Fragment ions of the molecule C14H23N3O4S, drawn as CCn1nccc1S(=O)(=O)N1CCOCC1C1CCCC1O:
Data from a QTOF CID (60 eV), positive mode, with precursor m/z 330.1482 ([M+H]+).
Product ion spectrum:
# >30%
111.056, 130.991 [C3H3N2O2S+]
# 5-30%
77.039 [C6H5+], 79.054 [C6H7+], 83.024, 83.061 [C4H7N2+], 84.045 [C4H6NO+], 87.001 [C2H3N2S+], 91.054 [C7H7+], 94.066 [C6H8N+], 96.080 [C6H10N+], 108.082 [C7H10N+], 114.996 [C3H3N2OS+], 122.097 [C8H12N+], 152.107 [C9H14NO+], 159.023
